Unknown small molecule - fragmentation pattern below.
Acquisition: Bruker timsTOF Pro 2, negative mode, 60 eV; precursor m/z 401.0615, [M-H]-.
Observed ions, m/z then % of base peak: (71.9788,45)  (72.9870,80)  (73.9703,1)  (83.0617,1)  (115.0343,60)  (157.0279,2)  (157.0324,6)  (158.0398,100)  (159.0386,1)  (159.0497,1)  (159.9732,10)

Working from [M-H]-: M = 401.0615 + 1.0073 = 402.0688 Da.
Formula: C16H20Cl2N4O2S, +0.9 ppm, RDBE 8 (one of 248 candidates at 10 ppm).
Assign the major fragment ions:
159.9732 C6H4Cl2N-, loss of C10H15N3O2S
158.0398 C5H8N3OS-, loss of C11H11Cl2NO
The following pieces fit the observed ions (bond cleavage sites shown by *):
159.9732 *Nc1cc(Cl)ccc1Cl
158.0398 *Sc1nnc(O)n1CCC
What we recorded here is N-(2,5-dichlorophenyl)-2-[(5-hydroxy-4-propyl-4H-1,2,4-triazol-3-yl)sulfanyl]-3-methylbutanamide, with formula C16H20Cl2N4O2S and SMILES CCCn1c(O)nnc1SC(C(=O)Nc1cc(Cl)ccc1Cl)C(C)C.
